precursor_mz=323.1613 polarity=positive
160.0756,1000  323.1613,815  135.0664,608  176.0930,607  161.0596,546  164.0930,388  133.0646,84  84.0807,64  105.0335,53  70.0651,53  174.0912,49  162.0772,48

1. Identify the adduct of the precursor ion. [M+H]+
2. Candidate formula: C17H18N6O
3. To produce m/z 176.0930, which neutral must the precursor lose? C9H9NO
4. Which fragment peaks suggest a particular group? 84.0807 = tetrahydropyridinium (piperidine type)
5. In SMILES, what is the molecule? Cc1nnc2c(N3CC4CC(C3)c3cccc(=O)n3C4)nccn12
6. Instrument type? Orbitrap ID-X
7. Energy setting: NCE 45%
